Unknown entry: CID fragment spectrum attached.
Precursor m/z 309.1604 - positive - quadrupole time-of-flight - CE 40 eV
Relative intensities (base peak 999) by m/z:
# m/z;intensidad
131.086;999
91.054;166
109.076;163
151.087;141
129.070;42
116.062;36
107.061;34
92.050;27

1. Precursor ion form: [M+H]+
2. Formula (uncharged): C19H20N2O2
3. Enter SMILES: c12ccccc1CCCC2C(=O)Nc1ccc(NC(C)=O)cc1
